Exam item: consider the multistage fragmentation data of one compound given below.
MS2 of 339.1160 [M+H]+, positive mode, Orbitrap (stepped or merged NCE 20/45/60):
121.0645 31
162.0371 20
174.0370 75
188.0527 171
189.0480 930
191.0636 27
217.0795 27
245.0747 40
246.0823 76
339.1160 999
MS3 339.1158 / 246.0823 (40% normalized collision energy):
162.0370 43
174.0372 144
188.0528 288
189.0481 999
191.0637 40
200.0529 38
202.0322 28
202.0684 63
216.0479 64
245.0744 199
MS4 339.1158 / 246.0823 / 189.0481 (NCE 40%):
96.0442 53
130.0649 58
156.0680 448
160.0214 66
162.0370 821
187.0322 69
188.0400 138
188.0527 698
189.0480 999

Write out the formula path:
C19H19N2O2S+, minus C6H5O gives C13H14N2OS+, minus C3H5O gives C10H9N2S+
Determine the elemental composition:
C19H18N2O2S
Proposed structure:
CC(Oc1ccccc1)C(=O)NCc1cncc(-c2cccs2)c1
